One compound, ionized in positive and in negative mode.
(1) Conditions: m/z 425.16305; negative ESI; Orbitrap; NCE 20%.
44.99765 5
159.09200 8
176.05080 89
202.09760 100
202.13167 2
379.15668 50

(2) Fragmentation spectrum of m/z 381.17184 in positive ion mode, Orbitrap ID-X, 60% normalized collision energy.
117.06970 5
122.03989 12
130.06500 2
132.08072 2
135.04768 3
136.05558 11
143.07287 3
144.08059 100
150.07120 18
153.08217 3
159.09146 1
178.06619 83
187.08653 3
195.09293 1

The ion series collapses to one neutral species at 380.1648 from 425.16305 as [M+HCOO]-; 380.1646 from 381.17184 as [M+H]+.
- What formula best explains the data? C21H21FN4O2
- Major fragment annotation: from the [M+HCOO]- precursor, 379.15668 C21H20FN4O2-, 202.09760 C11H12N3O-, 159.09200 C10H11N2-
- Propose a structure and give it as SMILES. O=C(NCCc1c[nH]c2ccccc12)NC1CC(=O)N(c2ccc(F)cc2)C1
